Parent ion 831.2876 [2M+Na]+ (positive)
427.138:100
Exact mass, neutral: 404.1485
Based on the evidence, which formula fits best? C22H20N4O4
Deduce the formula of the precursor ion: C44H40N8NaO8+
MS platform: Bruker timsTOF Pro 2
Energy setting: 20 eV
Collision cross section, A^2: 274.6
